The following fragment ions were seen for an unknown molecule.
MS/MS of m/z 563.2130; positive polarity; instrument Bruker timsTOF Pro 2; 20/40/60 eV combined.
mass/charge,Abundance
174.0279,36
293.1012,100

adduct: [2M+Na]+
formula: C14H14N4O2
groups: urea, benzene ring
smiles: Cn1ccnc(NC(=O)N2Cc3ccccc3C2)c1=O
name: N-(4-methyl-3-oxo-3,4-dihydropyrazin-2-yl)-2,3-dihydro-1H-isoindole-2-carboxamide
